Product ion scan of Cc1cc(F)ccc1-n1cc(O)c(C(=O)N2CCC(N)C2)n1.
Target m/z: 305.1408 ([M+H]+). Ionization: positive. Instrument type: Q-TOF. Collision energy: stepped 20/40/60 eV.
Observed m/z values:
>30% at m/z 109.045 [C7H6F+] / 136.056 / 219.057 [C11H8FN2O2+] / 305.141 [C15H18FN4O2+].
5-30% at m/z 70.065 [C4H8N+] / 87.092 [C4H11N2+] / 135.049 / 259.099 [C13H12FN4O+].
